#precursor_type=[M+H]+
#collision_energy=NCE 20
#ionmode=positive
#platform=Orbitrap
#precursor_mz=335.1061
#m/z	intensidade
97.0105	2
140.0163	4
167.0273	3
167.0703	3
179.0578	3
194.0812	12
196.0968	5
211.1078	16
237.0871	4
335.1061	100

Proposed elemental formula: C16H18N2O4S. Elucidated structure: C(C(=O)NN=Cc1cc(OC)c(OC)cc1OC)c1cccs1.
